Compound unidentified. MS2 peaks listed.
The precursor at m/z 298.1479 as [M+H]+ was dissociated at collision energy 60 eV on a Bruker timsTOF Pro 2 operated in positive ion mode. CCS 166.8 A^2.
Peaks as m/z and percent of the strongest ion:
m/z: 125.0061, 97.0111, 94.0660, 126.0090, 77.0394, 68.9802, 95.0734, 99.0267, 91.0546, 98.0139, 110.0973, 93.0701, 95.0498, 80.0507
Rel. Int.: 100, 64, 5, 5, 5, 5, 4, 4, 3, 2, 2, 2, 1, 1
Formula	C15H23NO3S
Smiles	CCOC1CC(CO)(NC(=O)c2cscc2C)C1(C)C
